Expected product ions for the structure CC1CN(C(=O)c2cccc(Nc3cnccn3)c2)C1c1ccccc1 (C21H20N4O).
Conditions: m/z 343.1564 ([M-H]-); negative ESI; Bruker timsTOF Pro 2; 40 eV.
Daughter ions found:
m/z	Rel. Int.	assignment
145.040	126	C8H5N2O-
168.056	100	C10H6N3-
169.064	380
182.073	58	C11H8N3-
195.068	65	C11H7N4-
198.067	81	C11H8N3O-
207.068	48	C12H7N4-
222.054	47	C12H6N4O-
223.063	522	C12H7N4O-
225.079	999	C12H9N4O-
301.111	610	C18H13N4O-
343.157	110	C21H19N4O-
